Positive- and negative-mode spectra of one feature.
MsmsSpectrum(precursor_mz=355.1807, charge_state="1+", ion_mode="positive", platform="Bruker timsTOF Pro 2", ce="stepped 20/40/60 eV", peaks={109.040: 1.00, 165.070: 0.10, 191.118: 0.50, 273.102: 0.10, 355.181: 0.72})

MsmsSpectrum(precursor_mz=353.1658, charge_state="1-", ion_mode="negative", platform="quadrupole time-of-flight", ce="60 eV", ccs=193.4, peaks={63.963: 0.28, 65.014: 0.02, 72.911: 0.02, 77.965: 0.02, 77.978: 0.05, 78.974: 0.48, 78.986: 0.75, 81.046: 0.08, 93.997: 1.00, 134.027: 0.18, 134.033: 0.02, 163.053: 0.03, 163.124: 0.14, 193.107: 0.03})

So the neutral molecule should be 354.1734 from 355.1807 as [M+H]+; 354.1731 from 353.1658 as [M-H]-.
Suggest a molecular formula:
C16H26N4O3S
Annotated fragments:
from the [M+H]+ precursor, 273.102 C10H17N4O3S+; 191.118 C11H15N2O+; 109.040 C5H5N2O+
Canonical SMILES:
Cc1cc(C(=O)N2CCC(NS(C)(=O)=O)C2)nn1C1CCCCC1
Which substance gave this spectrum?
N-[1-(1-cyclohexyl-5-methyl-1H-pyrazole-3-carbonyl)pyrrolidin-3-yl]methanesulfonamide
